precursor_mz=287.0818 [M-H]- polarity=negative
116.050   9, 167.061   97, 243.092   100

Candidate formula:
C18H12N2O2
Main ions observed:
243.092 C17H11N2-; 167.061 C11H7N2-; 116.050 C8H6N-
Ring/double-bond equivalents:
14
State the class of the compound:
Substituted pyrroles
Compound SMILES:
N#CC(=Cc1cn(-c2ccccc2)c2ccccc12)C(=O)O
Which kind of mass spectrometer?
Orbitrap ID-X
Which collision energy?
merged NCE 15/20/60
